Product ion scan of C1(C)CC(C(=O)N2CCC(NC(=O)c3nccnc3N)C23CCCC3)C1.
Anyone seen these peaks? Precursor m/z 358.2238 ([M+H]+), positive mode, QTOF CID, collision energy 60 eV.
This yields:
Peak m/z	RA	label
69.070	18	C5H9+
77.039	21	C6H5+
79.055	100	C6H7+
91.054	24	C7H7+
94.040	26	C4H4N3+
107.086	15	C8H11+
114.092	12	C6H12NO+
124.113	72	C8H14N+
Collision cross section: 189.5
